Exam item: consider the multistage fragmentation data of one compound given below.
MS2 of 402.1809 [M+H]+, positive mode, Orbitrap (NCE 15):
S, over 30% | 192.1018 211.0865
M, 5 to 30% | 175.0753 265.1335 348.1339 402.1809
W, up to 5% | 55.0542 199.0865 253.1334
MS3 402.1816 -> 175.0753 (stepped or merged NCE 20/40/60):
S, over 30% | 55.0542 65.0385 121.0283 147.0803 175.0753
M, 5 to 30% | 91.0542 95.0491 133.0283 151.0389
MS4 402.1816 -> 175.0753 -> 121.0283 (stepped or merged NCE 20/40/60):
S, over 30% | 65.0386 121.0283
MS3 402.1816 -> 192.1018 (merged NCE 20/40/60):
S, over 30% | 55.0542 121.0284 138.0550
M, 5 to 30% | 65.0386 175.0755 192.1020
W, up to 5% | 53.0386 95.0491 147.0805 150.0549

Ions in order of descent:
C24H24N3O3+ -(C13H13N3O)-> C11H11O2+ -(C4H6)-> C7H5O2+
C24H24N3O3+ -(C13H10N2O)-> C11H14NO2+
formula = C24H23N3O3
smiles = O=C(Nc1ccc(CNC(=O)c2ccccc2OCC2CC2)cc1)c1ccncc1
